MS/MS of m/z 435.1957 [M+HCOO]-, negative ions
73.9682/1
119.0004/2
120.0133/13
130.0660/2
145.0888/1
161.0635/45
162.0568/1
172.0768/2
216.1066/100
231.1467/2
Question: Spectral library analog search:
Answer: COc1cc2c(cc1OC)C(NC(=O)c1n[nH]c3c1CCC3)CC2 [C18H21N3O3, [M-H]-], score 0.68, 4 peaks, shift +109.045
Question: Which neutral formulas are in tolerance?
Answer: C21H30N2O3S (-0.6 ppm), C19H35O4PS (-4.8 ppm), C19H27FN6S (-6.9 ppm), C17H30N2O8 (-7.0 ppm), C13H27ClN10O2 (-8.2 ppm); 80 CHNOPSFCl formulas within 10 ppm
Question: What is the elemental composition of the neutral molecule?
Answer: C21H30N2O3S
Question: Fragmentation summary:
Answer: 216.1066 C10H18NO2S-; 161.0635 C7H13O2S-; 120.0133 C3H6NO2S-
Question: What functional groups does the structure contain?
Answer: amide, sulfonamide, benzene ring
Question: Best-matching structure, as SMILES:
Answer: O=C(NC1CC1)c1ccc(CN(C2CC2)S(=O)(=O)CC2CCCCC2)cc1
Question: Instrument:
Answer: Bruker timsTOF Pro 2
Question: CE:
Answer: 60 eV
Question: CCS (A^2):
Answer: 199.5
